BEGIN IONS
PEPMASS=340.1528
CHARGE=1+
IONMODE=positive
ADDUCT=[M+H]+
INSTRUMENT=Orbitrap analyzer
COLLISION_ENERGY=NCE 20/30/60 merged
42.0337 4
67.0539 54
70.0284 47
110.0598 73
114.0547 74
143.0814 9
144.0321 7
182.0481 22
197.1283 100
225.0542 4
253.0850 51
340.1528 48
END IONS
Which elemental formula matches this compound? C15H22ClN5O2. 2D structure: CN(c1ncc(Cl)cn1)C1CCN(C(=O)N2CCOCC2)CC1. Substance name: 5-chloro-N-methyl-N-[1-(morpholine-4-carbonyl)piperidin-4-yl]pyrimidin-2-amine.
